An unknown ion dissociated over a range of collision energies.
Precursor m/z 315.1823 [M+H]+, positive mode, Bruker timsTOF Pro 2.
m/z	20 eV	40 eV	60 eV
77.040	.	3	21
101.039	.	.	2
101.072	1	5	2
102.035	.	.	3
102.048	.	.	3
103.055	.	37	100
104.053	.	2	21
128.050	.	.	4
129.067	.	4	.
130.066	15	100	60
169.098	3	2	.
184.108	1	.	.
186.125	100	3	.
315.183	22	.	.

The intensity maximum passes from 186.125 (C8H16N3O2+) at low energy to 103.055 (C8H7+) at high energy.
Give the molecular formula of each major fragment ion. 186.125 C8H16N3O2+, 130.066 C9H8N+, 103.055 C8H7+, 77.040 C6H5+. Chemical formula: C17H22N4O2. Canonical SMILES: CCN(CC(=O)N1CCNC(=O)C1)C(C)c1ccc(C#N)cc1.
